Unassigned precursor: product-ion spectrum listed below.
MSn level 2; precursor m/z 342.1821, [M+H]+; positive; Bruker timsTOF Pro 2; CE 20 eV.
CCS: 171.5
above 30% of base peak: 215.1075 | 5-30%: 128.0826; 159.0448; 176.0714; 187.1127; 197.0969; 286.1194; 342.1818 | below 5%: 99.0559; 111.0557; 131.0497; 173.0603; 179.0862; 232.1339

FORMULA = C19H23N3O3
SMILES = Cc1noc(CCNC(=O)C2CC23CC(C)(C)Oc2ccccc23)n1
